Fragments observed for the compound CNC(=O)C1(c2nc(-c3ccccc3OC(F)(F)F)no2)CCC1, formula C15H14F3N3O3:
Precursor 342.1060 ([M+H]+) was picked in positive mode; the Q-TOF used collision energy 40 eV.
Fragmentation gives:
30-100%: 112.076 [C6H10NO+]
5-30%: 84.081 [C5H10N+], 169.076 [C11H9N2+], 188.033, 215.052, 229.022 [C9H4F3N2O2+]
0-5%: 135.036, 163.031
CCS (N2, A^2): 169.5
